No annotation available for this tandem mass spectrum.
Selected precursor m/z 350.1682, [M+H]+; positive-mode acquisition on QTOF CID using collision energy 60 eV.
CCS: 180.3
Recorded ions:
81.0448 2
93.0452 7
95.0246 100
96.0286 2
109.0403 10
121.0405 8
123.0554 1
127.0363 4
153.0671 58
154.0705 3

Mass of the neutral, [M+H]+ basis: 350.1682 - 1.0073 = 349.1609 Da
52 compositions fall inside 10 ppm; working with C18H21F2N3O2 (+2.1 ppm; RDBE 9).
Product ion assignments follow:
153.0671 C7H9N2O2+, loss of C11H13F2N
127.0363 C7H5F2+, loss of C11H17N3O2
93.0452 C5H5N2+, loss of C13H17F2NO2
The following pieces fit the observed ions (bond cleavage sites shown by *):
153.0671 *C(=O)c1ccn(CCOC)n1
127.0363 *Cc1ccc(F)c(F)c1
93.0452 *CCn1ccc(*)n1
What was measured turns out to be COCCn1ccc(C(=O)N2CCC(Cc3ccc(F)c(F)c3)C2)n1, i.e. C18H21F2N3O2.
